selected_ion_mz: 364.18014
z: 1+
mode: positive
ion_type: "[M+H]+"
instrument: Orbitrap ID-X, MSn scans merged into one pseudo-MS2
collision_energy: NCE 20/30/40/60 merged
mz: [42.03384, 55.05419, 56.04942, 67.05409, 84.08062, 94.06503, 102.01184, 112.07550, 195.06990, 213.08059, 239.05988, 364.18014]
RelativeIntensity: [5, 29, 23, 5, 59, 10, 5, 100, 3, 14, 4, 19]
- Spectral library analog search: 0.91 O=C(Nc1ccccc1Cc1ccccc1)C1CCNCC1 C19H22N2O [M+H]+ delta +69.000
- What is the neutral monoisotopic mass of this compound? 363.1729
- What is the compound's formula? C17H25N5O2S
- Calculated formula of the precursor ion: C17H26N5O2S+
- Any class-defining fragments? 84.08062 = tetrahydropyridinium (piperidine type)
- Suggested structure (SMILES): O=C(Nc1nncs1)C1CCN(C(=O)NCC2CC3CCC2C3)CC1
- Give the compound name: N1-({bicyclo[2.2.1]heptan-2-yl}methyl)-N4-(1,3,4-thiadiazol-2-yl)piperidine-1,4-dicarboxamide
